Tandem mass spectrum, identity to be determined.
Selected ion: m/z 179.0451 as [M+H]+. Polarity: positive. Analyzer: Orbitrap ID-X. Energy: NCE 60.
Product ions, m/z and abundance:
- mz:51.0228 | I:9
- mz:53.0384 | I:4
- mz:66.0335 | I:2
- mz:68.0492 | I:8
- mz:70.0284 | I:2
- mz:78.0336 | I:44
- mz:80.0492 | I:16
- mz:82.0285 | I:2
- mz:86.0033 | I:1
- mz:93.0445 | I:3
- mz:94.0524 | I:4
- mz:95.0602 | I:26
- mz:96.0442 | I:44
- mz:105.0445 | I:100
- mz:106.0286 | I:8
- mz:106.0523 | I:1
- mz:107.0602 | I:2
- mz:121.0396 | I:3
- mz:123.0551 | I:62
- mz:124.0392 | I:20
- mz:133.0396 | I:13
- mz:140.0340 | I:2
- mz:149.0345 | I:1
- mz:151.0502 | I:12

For [M+H]+ the neutral molecule weighs 179.0451 - 1.0073 = 178.0378.
5 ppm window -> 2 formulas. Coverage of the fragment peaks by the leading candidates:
C8H6N2O3 -0.1 ppm, 100%
C6H8F2N2S +1.1 ppm, 31%
The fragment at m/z 123.0551 argues against C6H8F2N2S, since only C8H6N2O3 gives a fit, namely C6H7N2O+.
On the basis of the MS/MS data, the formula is C8H6N2O3 (-0.1 ppm; 7 rings and double bonds).
Interpreting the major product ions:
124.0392 C6H6NO2+, loss of C2HNO
123.0551 C6H7N2O+, loss of C2O2
105.0445 C6H5N2+, loss of C2H2O3
96.0442 C5H6NO+, loss of C3HNO2
95.0602 C5H7N2+, loss of C3O3
80.0492 C5H6N+, loss of C3HNO3
78.0336 C5H4N+, loss of C3H3NO3
Structural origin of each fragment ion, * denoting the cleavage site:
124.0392 *c1nccc(C(=O)O)c1*
Pretty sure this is n1ccc(C(=O)O)c2c1NC(=O)C2 - formula checks out as C8H6N2O3.
